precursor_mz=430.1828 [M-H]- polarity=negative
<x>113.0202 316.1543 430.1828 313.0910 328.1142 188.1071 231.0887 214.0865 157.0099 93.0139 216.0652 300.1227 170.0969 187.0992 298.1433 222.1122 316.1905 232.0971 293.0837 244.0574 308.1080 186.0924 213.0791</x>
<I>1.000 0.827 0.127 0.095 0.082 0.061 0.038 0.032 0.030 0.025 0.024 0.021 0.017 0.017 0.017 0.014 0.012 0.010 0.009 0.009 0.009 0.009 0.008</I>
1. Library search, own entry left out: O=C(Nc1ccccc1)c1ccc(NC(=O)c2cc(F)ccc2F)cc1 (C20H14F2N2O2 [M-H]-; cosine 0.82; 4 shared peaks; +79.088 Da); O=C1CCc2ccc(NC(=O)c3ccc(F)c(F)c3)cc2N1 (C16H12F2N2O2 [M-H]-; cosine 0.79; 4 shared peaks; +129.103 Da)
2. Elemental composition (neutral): C24H27F2NO4
3. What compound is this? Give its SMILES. CC1=C(C(=O)OCC2CCCO2)C(c2ccc(F)c(F)c2)C2=C(CC(C)(C)CC2=O)N1
4. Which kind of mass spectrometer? Orbitrap ID-X
5. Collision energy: 45% (normalized)
